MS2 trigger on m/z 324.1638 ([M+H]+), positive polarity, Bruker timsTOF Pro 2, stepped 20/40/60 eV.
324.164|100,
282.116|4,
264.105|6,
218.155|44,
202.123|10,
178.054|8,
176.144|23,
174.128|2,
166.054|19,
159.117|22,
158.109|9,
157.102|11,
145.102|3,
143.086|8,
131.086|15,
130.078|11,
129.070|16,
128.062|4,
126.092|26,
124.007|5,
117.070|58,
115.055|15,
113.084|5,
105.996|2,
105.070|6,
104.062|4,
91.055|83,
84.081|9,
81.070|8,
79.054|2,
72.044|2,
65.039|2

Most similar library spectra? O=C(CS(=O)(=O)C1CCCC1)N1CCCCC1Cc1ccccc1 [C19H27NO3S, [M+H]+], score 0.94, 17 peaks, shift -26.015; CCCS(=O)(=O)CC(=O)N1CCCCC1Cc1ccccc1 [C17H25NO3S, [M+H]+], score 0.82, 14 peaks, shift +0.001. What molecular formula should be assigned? C17H25NO3S. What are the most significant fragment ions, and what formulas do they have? 218.155 C14H20NO+, 176.144 C12H18N+, 166.054 C5H12NO3S+, 159.117 C12H15+, 129.070 C10H9+, 126.092 C7H12NO+, 117.070 C9H9+, 91.055 C7H7+. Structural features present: amide; sulfone; benzene ring; piperidine. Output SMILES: c1ccccc1CC1CCCCN1C(=O)CS(=O)(=O)C(C)C.
